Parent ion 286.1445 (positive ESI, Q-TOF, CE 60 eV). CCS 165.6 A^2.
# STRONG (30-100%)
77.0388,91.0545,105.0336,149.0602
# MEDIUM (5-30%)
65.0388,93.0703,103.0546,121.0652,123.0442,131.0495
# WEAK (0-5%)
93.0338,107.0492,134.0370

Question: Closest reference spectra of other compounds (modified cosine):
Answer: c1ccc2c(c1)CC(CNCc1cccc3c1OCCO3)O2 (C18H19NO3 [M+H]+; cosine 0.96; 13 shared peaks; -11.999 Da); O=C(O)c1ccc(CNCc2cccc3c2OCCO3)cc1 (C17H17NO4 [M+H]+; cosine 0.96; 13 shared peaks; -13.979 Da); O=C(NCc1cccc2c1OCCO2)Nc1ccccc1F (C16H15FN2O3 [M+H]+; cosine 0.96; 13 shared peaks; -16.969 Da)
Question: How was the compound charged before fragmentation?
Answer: [M+H]+
Question: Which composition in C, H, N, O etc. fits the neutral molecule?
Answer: C17H19NO3
Question: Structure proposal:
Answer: OCc1ccccc1CNCc1cccc2c1OCCO2
